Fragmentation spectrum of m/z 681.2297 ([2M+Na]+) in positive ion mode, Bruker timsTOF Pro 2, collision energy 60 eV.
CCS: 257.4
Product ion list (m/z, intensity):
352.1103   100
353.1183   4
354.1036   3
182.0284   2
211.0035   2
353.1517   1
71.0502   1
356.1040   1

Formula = C17H19N3O2S
Rdbe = 10
Smiles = O=C(c1csc(C2CCCO2)n1)N(CC1CC1)c1cccnc1
